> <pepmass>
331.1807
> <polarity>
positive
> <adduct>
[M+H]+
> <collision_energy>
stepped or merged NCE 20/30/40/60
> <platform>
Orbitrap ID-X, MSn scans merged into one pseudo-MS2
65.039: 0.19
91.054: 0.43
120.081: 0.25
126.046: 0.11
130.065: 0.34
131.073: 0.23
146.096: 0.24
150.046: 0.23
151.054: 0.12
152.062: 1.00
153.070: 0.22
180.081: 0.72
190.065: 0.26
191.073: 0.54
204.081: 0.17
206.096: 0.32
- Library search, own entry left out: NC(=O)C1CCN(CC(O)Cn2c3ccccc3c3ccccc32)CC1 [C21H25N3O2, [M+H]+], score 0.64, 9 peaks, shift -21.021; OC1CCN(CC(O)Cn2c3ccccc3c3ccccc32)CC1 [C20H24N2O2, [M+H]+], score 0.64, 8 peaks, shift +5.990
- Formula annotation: C22H22N2O
- Top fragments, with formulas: 191.073 C14H9N+; 180.081 C13H10N+; 91.054 C7H7+
- Propose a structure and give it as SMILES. Cc1ccc(NCC(O)Cn2c3ccccc3c3ccccc32)cc1
